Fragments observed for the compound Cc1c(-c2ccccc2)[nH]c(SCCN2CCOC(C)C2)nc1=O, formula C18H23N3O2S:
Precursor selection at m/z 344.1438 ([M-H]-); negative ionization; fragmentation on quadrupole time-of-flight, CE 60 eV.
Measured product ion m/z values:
65.9985 21
142.0678 44
183.0560 999
185.0722 121
215.0274 283
217.0446 132
229.0435 26
230.0525 64
Ion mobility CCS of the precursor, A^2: 189.8
